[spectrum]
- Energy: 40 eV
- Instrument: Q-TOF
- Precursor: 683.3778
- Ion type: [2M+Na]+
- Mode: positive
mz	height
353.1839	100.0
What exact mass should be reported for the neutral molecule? 330.1943
Suggest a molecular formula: C19H26N2O3
